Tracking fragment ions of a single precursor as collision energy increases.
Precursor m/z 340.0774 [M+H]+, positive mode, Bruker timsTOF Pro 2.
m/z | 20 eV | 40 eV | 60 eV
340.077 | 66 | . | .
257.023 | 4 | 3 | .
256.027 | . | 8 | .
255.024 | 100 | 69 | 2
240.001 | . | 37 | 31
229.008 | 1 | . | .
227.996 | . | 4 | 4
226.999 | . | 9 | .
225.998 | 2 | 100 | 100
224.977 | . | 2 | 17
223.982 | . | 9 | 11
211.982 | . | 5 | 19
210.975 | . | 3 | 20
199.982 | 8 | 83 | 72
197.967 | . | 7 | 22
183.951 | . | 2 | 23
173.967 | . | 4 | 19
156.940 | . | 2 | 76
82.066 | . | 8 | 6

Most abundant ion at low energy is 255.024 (C9H12BrN4+); at high energy it is 225.998 (C8H9BrN3+).
{"fragments": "255.024 C9H12BrN4+; 225.998 C8H9BrN3+; 224.977 C7H6BrN4+; 223.982 C8H7BrN3+; 211.982 C7H7BrN3+; 199.982 C6H7BrN3+; 197.967 C6H5BrN3+; 183.951 C5H3BrN3+", "formula": "C13H18BrN5O", "smiles": "O=C(CN1CCN(c2ncc(Br)cn2)CC1)NC1CC1"}
